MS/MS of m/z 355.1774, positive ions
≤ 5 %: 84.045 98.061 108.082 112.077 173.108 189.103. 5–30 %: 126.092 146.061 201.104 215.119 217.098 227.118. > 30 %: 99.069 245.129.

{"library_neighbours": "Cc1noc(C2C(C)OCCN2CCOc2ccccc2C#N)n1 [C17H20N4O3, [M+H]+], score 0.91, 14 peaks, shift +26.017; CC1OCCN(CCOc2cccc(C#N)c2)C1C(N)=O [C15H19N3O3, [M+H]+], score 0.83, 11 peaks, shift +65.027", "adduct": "[M+H]+", "candidate_formulas": "C16H29ClF2N2S (-1.9 ppm), C19H22N4O3 (+2.6 ppm), C14H28FN2O5P (-5.3 ppm); 50 CHNOPSFCl formulas within 10 ppm", "formula": "C19H22N4O3", "groups": "tertiary amine, nitrile, benzene ring, morpholine", "smiles": "CC1OCCN(CCOc2ccccc2C#N)C1c1nc(C2CC2)no1", "instrument": "Bruker timsTOF Pro 2", "collision_energy": "40 eV", "ccs": "178.8"}
